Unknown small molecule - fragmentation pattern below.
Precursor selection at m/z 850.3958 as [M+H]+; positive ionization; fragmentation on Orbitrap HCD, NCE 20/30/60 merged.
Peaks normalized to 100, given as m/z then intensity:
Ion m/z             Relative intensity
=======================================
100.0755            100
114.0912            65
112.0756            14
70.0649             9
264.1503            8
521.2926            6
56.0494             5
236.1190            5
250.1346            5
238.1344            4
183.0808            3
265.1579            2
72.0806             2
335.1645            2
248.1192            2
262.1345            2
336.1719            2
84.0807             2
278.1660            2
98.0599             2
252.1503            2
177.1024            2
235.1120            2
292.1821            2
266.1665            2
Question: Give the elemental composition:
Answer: C46H55N7O7S
Question: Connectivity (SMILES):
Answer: Cc1nn(C)c(COc2ccc(N3CCN(S(=O)(=O)N(C)C)CC3)cc2)c1-c1cccc2c(CCCOc3cccc4ccccc34)c(C(=O)O)n(CCN3CCOCC3)c12
